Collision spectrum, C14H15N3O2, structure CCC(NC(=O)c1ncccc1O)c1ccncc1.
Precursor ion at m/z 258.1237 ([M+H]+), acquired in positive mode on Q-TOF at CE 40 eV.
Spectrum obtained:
Mz: [79.042,80.050,92.050,94.029,96.045,107.061,108.070,120.081,121.077,122.024,134.048,136.100,163.087,179.083,211.075,224.083,225.090,229.086,240.114]
h: [107,347,40,100,111,787,1000,140,852,47,249,365,325,62,38,32,72,121,31]
Collision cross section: 165.4
